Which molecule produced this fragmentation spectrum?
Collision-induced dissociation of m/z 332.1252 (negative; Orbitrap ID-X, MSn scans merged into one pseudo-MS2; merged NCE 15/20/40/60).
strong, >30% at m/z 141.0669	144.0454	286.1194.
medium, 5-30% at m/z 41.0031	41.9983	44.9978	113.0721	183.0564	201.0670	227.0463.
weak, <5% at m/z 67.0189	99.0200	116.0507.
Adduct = [M+HCOO]-
Formula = C15H17N3O3
Groups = amide, pyridine, furan
Smiles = CC(C)NC(=O)CNC(=O)c1ccnc(-c2ccco2)c1
